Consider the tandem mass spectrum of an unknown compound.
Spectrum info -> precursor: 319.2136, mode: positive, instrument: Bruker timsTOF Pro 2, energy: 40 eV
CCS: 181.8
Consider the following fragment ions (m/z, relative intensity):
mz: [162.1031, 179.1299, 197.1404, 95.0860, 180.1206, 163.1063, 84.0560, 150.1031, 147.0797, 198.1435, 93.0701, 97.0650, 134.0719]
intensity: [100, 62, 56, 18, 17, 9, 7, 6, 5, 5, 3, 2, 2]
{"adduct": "[M+H]+", "formula": "C17H26N4O2", "smiles": "C1(O)CC(c2nncn2C)CC1CNC(=O)C1CC2(CCC2)C1"}
